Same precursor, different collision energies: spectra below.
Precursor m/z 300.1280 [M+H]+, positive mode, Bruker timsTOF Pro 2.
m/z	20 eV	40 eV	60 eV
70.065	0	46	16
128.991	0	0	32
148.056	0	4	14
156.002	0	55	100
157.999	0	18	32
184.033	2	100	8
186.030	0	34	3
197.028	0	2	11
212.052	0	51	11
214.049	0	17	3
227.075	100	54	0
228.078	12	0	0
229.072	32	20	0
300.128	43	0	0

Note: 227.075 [C11H13ClFN2+] is the top peak at low CE, replaced by 156.002 [C7H4ClFN+] once the energy is high.
- Which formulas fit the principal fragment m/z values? 227.075 C11H13ClFN2+; 197.028 C9H7ClFN2+; 184.033 C9H8ClFN+; 156.002 C7H4ClFN+; 148.056 C9H7FN+; 128.991 C6H3ClF+; 70.065 C4H8N+
- Formula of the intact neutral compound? C14H19ClFN3O
- Which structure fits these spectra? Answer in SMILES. CNC(=O)CCN1CCN(c2ccc(F)cc2Cl)CC1
